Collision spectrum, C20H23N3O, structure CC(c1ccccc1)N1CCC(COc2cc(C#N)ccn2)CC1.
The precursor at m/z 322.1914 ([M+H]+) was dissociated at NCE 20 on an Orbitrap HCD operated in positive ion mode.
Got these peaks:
strong (>30%): 98.0962 105.0697 202.1591
medium (5-30%): 322.1918
weak (<5%): 218.1292
